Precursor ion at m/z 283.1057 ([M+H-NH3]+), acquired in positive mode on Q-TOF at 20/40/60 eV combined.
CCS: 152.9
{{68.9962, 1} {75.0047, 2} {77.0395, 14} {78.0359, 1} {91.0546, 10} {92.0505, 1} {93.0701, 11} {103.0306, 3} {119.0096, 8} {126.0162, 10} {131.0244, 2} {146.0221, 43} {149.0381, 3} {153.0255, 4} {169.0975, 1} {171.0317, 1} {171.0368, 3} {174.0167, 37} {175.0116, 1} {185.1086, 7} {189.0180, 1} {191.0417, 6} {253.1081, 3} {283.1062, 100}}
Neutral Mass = 299.1245
Formula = C14H16F3N3O
Rdbe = 7
Smiles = NCC12CCC(CC1)N2C(=O)c1cnccc1C(F)(F)F
